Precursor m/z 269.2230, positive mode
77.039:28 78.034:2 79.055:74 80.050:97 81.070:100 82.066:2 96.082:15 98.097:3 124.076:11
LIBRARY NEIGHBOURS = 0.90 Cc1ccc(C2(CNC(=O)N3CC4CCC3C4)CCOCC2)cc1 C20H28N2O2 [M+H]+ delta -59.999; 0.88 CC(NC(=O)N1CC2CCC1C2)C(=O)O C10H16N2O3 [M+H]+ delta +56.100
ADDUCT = [M+H]+
NEUTRAL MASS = 268.2151
FORMULA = C15H28N2O2
FRAGMENTS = 81.070 C6H9+; 80.050 C5H6N+; 79.055 C6H7+
SMILES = CCOC(CCNC(=O)N1CC2CCC1C2)C(C)C
NAME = N-(3-ethoxy-4-methylpentyl)-2-azabicyclo[2.2.1]heptane-2-carboxamide
INSTRUMENT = Bruker timsTOF Pro 2
COLLISION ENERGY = 60 eV
CCS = 166.4
